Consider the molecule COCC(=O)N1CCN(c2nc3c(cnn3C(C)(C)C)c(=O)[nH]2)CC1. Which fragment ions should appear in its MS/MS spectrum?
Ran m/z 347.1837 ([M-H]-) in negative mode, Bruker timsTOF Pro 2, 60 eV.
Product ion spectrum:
232.1209/25% <C11H14N5O->
202.0737/14% <C9H8N5O->
200.0576/13% <C9H6N5O->
176.0580/100% <C7H6N5O->
174.0424/78% <C7H4N5O->
135.0317/9% <C5H3N4O->
133.0156/21% <C5HN4O->
88.0403/22% <C3H6NO2->
Ion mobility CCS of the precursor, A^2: 191.1
